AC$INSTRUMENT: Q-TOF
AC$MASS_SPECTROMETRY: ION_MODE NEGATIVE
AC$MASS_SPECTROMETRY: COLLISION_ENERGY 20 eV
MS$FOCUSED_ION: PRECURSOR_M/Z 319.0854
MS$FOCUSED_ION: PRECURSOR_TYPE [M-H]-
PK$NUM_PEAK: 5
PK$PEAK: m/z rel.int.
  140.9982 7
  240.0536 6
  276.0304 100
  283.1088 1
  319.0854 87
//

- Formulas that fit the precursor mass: C16H17ClN2O3 (-0.3 ppm), C10H18ClN6O2P (+2.9 ppm), C14H22ClO4P (-5.5 ppm); 73 CHNOPSFCl formulas within 10 ppm
- Top-ranked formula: C16H17ClN2O3
- Peak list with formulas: 276.0304 C13H9ClN2O3-; 240.0536 C13H8N2O3-
- Which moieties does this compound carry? amide, benzene ring, pyridine, aryl chloride
- SMILES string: Cc1ccc(C(=O)Nc2ccc(OC(C)C)cc2Cl)c(=O)[nH]1
